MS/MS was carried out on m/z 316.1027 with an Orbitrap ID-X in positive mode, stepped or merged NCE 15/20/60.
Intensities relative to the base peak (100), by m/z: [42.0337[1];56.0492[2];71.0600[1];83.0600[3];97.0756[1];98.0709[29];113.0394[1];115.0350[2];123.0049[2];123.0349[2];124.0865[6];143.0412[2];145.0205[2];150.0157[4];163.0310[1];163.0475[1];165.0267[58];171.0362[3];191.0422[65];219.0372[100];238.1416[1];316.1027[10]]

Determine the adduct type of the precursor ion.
[M+H]+
Write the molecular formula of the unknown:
C12H12F3N5O2
Write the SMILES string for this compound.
CC(C(=O)Nc1cnn(C)c1)n1nc(C(F)(F)F)ccc1=O
